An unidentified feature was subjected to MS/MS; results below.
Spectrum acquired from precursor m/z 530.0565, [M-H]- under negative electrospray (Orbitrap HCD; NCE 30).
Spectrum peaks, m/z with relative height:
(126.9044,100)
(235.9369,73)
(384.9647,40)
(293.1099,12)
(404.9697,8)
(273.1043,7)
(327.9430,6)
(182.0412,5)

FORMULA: C21H21F3IN3O2
SMILES: O=C(c1ccc(F)c(F)c1Nc1ccc(I)cc1F)N1CC(O)(C2CCCCN2)C1
NAME: Cobimetinib
